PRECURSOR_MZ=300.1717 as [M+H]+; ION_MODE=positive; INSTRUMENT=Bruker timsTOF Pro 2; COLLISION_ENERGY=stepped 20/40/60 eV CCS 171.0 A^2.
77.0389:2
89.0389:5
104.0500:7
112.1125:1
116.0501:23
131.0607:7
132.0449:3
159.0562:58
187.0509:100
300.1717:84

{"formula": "C17H21N3O2", "fragments": "187.0509 C10H7N2O2+, 159.0562 C9H7N2O+, 132.0449 C8H6NO+, 131.0607 C8H7N2+, 116.0501 C8H6N+, 104.0500 C7H6N+, 89.0389 C7H5+", "smiles": "CC1CCCN(C(=O)c2cccc(-n3cc[nH]c3=O)c2)CC1"}
